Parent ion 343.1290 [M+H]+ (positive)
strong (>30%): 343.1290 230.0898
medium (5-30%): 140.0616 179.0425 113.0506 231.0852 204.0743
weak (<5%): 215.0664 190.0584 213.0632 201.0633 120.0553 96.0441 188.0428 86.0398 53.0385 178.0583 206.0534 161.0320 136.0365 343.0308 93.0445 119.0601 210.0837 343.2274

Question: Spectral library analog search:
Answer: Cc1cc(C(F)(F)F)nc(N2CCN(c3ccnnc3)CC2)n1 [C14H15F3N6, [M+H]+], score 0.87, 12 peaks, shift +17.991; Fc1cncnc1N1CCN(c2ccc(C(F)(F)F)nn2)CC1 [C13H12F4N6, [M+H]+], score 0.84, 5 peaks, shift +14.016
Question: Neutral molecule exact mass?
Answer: 342.1216
Question: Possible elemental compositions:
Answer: C14H14F4N6 (+0.3 ppm), C9H20F2N8S2 (-0.9 ppm), C11H18N8O3S (-1.6 ppm), C12H24Cl2N4O3 (-2.4 ppm), C11H20F6N2OS (+4.9 ppm); 37 CHNOPSFCl formulas within 5 ppm
Question: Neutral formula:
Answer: C14H14F4N6
Question: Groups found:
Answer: piperazine; pyrimidine; trifluoromethyl; aryl fluoride
Question: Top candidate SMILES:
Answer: Cc1cc(C(F)(F)F)nc(N2CCN(c3ncncc3F)CC2)n1
Question: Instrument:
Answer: Orbitrap ID-X
Question: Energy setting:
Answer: NCE 20/45/60 merged
